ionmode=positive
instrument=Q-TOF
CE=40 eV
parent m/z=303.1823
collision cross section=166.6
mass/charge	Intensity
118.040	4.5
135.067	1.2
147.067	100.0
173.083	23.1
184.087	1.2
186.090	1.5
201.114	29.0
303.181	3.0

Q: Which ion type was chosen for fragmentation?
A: [M+H]+
Q: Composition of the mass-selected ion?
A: C16H23N4O2+
Q: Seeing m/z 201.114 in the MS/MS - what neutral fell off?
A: C5H10O2
Q: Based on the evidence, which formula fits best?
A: C16H22N4O2
Q: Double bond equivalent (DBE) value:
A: 8
Q: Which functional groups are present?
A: aniline nitrogen; piperidine; pyrimidine
Q: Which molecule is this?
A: 4-[(oxolan-3-yl)methoxy]-1-{7H-pyrrolo[2,3-d]pyrimidin-4-yl}piperidine
Q: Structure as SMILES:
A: c1nc(N2CCC(OCC3CCOC3)CC2)c2cc[nH]c2n1
